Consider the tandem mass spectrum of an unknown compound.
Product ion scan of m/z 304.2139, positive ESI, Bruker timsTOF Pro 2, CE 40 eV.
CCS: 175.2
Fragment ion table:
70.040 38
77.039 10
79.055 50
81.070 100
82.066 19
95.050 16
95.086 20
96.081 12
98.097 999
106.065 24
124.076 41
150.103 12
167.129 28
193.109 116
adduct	[M+H]+
formula	C16H25N5O
smiles	O=C(NCC1CC=CCC1)N1CCC(Cn2cncn2)CC1
